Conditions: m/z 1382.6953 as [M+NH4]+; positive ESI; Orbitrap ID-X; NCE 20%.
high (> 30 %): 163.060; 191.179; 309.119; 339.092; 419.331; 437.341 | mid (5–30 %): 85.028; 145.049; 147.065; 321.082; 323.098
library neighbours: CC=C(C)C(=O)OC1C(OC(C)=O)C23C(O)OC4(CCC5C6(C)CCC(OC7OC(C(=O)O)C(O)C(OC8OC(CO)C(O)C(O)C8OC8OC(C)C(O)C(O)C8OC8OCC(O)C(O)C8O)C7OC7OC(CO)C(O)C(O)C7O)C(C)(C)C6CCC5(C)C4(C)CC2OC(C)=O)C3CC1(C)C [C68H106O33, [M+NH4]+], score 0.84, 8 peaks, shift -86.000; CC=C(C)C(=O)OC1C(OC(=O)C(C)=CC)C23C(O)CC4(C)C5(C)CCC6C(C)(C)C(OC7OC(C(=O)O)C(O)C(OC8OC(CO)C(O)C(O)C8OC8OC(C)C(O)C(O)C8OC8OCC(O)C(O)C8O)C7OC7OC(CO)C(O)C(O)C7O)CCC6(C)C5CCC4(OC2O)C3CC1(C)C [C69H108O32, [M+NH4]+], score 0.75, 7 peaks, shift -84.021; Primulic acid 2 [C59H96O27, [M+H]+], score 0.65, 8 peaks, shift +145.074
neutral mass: 1364.6612
formula: C65H104O30
class: Prenol lipids / Terpene glycosides
groups: carboxylic acid; ester; alcohol; glycoside
smiles: CCCC=CC(=O)OC1CC(C)(C)CC2C13C(O)CC1(C)C4(C)CCC5C(C)(C)C(OC6OC(C(=O)O)C(O)C(OC7OC(CO)C(O)C(O)C7OC7OC(C)C(O)C(O)C7OC7OCC(O)(CO)C7O)C6OC6OC(CO)C(O)C(O)C6O)CCC5(C)C4CCC21OC3O
